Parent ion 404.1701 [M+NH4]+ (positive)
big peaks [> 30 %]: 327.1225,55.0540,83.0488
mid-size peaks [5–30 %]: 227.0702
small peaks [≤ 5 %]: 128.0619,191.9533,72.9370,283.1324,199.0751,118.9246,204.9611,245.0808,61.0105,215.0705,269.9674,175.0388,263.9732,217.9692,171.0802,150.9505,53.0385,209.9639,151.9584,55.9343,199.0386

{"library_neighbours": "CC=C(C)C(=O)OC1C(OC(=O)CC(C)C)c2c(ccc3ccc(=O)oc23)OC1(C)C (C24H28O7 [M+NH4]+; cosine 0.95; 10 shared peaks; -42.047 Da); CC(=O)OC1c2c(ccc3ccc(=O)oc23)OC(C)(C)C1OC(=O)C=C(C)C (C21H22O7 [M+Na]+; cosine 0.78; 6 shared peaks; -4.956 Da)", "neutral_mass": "386.1366", "candidate_formulas": "C15H15FN10O2 (-0.2 ppm), C21H22O7 (-0.7 ppm), C12H24FN4O7P (-1.0 ppm), C14H19FN6O6 (+3.3 ppm); 65 CHNOPSFCl formulas within 5 ppm", "formula": "C21H22O7", "fragments": "327.1225 C19H19O5+; 83.0488 C5H7O+; 55.0540 C4H7+", "rdbe": "11", "class": "Coumarins and derivatives / Pyranocoumarins", "smiles": "CC1(C)Oc2ccc3ccc(=O)oc3c2C(OC(C)=O)C1OC(=O)C(C)=CC", "name": "DL-Praeruptorin A", "instrument": "Orbitrap ID-X, MSn scans merged into one pseudo-MS2", "collision_energy": "NCE 15/20/40/60 merged"}
